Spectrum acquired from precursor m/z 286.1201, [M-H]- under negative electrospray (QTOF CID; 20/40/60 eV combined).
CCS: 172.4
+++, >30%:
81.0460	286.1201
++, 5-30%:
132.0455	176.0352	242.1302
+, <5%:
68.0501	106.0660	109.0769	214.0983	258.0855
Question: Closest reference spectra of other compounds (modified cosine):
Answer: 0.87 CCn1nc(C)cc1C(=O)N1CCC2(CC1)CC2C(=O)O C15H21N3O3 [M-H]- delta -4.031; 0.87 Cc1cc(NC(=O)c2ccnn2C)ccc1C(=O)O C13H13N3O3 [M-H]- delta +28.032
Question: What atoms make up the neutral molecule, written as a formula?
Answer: C15H17N3O3
Question: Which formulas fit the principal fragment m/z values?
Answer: 242.1302 C14H16N3O-, 176.0352 C9H6NO3-, 132.0455 C8H6NO-, 81.0460 C4H5N2-
Question: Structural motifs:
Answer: carboxylic acid, amide, benzene ring, pyrazole
Question: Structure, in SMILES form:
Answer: CCn1nc(C)cc1C(=O)Nc1ccc(C(=O)O)c(C)c1
